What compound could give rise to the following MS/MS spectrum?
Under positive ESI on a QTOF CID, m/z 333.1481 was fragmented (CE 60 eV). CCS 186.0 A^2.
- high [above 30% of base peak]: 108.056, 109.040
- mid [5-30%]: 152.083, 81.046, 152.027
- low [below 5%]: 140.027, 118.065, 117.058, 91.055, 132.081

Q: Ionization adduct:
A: [M+H]+
Q: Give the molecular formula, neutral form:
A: C17H21ClN4O
Q: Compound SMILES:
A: C(=O)(c1c[nH]c(C)n1)N1CCN(c2ccc(Cl)cc2)CC1(C)C
